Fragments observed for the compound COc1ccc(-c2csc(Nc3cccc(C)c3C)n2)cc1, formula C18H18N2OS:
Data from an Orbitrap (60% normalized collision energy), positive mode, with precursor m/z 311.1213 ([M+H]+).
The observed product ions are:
strong (>30%): 121.0647 150.0133 164.0290 165.0369 235.1231 296.0981
medium (5-30%): 132.0568 144.0807 147.0677 149.0055 149.0293 180.0478 268.1029 295.0901 311.1214
